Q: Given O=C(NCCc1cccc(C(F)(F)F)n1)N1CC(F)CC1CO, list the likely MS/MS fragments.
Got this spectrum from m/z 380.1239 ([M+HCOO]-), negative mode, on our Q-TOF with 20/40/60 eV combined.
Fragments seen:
peak_mz = 141.0677 160.0382 161.0727 334.1183
Relative intensity = 0.055 0.432 1.000 0.585
ion = - [C7H5F3N-] [C6H10FN2O2-] [C14H16F4N3O2-]
